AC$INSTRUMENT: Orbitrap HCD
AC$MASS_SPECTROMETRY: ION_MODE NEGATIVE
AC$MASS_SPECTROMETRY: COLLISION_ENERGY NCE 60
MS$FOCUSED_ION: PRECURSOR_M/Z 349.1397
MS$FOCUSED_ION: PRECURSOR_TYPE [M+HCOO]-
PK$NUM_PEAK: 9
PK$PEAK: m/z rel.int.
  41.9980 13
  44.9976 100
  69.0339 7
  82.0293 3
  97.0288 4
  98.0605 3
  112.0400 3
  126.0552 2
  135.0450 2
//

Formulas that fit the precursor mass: C12H24F3O3P (-0.1 ppm), C17H21FN2S (+1.8 ppm), C16H20N2O4 (-2.7 ppm), C16H26ClFS (-4.2 ppm); 15 CHNOPSFCl formulas within 5 ppm. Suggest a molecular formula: C16H20N2O4. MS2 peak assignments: 112.0400 C5H6NO2-, 97.0288 C5H5O2-, 69.0339 C4H5O-, 41.9980 CNO-. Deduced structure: Cc1noc(C)c1CC(=O)NCC1(O)CCCc2occc21.
